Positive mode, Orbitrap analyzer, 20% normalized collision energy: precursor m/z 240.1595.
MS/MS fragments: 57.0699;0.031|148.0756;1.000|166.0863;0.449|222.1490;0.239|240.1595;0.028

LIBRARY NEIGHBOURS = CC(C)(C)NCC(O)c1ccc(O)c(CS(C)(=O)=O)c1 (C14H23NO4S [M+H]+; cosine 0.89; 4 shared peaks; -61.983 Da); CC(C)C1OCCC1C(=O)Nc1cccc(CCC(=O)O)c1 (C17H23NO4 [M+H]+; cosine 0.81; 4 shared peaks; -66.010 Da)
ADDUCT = [M+H]+
NEUTRAL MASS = 239.1521
FORMULA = C13H21NO3
CLASS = Benzyl alcohols
NAME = Salbutamol
SMILES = CC(C)(C)NCC(O)c1ccc(O)c(CO)c1
